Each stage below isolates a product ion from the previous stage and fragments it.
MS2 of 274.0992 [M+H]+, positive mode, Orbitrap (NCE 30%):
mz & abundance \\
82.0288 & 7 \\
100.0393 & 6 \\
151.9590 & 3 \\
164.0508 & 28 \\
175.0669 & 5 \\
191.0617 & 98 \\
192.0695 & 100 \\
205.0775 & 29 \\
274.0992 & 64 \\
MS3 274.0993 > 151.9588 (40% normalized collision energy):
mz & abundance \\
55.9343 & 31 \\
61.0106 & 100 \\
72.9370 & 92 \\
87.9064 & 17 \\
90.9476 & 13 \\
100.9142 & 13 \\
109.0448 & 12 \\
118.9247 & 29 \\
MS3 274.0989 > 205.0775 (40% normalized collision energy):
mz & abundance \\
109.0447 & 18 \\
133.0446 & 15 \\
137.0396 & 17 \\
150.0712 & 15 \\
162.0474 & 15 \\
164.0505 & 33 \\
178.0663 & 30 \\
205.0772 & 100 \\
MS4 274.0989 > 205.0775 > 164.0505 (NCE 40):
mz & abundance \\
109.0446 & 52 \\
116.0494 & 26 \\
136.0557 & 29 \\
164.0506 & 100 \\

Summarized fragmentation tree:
C14H13FN3O2+ -(C3H3NO)-> C11H10FN2O+ -(C2H3N)-> C9H7FNO+
Formula: C14H12FN3O2
Smiles: Cn1nccc1-c1ccc(F)cc1OCc1ccon1
